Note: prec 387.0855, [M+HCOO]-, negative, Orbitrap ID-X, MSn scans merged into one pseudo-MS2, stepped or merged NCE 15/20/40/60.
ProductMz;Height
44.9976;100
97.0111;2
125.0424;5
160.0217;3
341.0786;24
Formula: C18H18N2OS2
Precursor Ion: C19H19N2O3S2-
Neutral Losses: CH2O2 (formic acid from the adduct) to 341.0786
Smiles: Cc1ccsc1CCC(=O)NCc1ccnc(-c2ccsc2)c1
